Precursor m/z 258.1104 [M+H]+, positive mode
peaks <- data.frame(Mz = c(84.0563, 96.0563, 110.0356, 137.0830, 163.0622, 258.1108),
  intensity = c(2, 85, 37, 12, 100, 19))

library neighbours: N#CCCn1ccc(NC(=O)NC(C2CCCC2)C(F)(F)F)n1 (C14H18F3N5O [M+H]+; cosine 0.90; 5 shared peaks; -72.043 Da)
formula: C11H11N7O
name: 3-[1-(2-cyanoethyl)-1H-pyrazol-3-yl]-1-(pyridazin-3-yl)urea
smiles: N#CCCn1ccc(NC(=O)Nc2cccnn2)n1
instrument: Bruker timsTOF Pro 2
collision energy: 20 eV
ccs: 150.6
